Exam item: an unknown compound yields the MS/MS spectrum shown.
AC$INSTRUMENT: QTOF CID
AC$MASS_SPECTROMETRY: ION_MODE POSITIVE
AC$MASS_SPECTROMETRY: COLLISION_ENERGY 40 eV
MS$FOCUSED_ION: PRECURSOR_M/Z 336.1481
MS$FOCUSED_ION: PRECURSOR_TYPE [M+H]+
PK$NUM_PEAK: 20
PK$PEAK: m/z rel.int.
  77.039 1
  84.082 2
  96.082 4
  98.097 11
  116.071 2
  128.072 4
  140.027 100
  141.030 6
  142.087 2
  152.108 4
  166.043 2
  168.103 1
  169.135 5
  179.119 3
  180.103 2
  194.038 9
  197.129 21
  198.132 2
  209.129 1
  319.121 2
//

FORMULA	C17H22ClN3O2
SMILES	NCC1CCCN(C(=O)C2CC(=O)N(c3ccccc3Cl)C2)C1
